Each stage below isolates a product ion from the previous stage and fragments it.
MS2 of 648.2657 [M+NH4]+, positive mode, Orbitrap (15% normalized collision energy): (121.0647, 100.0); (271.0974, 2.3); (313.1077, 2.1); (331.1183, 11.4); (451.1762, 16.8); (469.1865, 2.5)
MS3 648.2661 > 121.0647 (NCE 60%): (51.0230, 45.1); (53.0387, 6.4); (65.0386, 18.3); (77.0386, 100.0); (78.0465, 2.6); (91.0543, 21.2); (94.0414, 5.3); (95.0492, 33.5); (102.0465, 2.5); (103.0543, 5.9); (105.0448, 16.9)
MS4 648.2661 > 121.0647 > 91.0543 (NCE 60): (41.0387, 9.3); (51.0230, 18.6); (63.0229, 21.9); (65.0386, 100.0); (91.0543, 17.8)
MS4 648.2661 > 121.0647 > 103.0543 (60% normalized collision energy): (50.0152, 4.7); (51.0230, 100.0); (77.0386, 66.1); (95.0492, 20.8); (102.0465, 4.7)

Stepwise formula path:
C32H42NO13+ -(C24H33NO12)-> C8H9O+ -(CH2O)-> C7H7+
C32H42NO13+ -(C24H33NO12)-> C8H9O+ -(H2O)-> C8H7+
Question: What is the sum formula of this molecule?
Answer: C32H38O13
Question: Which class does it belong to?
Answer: Lipids and lipid-like molecules > Prenol lipids > Terpene glycosides
Question: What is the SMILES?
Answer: C1(O)C(CO)OC(OC2OC=C(C(=O)OCCc3ccc(O)cc3)C(CC(=O)OCCc3ccc(O)cc3)C2=CC)C(O)C1O
